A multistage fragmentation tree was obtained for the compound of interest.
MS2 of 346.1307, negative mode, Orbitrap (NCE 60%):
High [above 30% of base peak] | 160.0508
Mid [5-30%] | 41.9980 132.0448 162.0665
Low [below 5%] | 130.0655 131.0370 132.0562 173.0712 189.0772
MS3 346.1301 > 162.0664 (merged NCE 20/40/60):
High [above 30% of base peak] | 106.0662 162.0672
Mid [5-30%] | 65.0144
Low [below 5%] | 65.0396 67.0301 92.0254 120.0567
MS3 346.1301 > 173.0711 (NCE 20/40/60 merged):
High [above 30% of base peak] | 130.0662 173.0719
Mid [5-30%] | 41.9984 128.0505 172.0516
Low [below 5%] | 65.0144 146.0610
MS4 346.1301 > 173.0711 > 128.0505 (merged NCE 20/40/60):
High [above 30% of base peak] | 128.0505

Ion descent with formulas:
C19H16N5O2- -(C11H8N2O)-> C8H8N3O-
C19H16N5O2- -(C9H7N3O)-> C10H9N2O- -(CH3NO)-> C9H6N-
Adduct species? [M-H]-. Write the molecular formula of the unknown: C19H17N5O2. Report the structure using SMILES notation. O=C(Cc1c[nH]c2ccccc12)N1CCc2nc3cc[nH]n3c(=O)c2C1.
